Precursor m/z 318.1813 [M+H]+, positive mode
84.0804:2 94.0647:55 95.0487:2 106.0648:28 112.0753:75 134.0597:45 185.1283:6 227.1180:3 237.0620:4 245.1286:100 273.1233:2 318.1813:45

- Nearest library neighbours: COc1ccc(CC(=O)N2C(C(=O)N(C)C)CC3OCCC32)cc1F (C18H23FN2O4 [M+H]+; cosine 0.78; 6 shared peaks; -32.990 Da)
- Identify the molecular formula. C17H23N3O3
- Identify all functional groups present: amide; pyridine; pyrrolidine
- In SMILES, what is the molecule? CN(C)C(=O)C1CC2OCCC2N1C(=O)CCc1cccnc1
- Instrument: Orbitrap ID-X
- Which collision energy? merged NCE 20/30/60
